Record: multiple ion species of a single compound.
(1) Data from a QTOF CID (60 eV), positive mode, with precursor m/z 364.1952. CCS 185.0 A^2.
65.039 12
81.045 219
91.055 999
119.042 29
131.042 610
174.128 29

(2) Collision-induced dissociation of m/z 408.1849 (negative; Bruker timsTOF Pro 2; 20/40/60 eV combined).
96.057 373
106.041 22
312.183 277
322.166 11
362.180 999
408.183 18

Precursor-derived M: 363.1879 from 364.1952 as [M+H]+; 363.1867 from 408.1849 as [M+HCOO]-.
Formula: C18H23F2N5O
Fragments: from the [M+HCOO]- precursor, 362.180 C18H22F2N5O-, 312.183 C17H22N5O-, 96.057 C4H6N3-
Smiles: O=C(NCc1nccn1C(F)F)NC1CCCN(Cc2ccccc2)C1
